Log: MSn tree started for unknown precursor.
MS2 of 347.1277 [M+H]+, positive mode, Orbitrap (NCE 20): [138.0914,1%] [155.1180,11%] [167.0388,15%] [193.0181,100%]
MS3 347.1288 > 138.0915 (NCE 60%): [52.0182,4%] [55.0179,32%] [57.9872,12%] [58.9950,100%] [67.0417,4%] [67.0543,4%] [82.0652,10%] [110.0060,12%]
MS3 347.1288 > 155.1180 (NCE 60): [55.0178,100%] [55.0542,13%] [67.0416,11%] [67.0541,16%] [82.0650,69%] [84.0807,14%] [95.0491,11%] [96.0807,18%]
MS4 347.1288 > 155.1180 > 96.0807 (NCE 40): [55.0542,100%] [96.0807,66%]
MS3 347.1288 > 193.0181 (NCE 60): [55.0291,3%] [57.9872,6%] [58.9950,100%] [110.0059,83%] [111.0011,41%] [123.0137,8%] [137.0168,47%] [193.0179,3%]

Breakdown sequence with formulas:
C15H19N6O2S+ -(C7H7N5OS)-> C8H12NO+
C15H19N6O2S+ -(C7H4N4OS)-> C8H15N2O+ -(C2H5NO)-> C6H10N+
C15H19N6O2S+ -(C8H14N2O)-> C7H5N4OS+
What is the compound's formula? C15H18N6O2S. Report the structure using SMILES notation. O=C1CCC(NC(=O)Nc2cn[nH]c2-c2nccs2)C2(CCC2)N1.
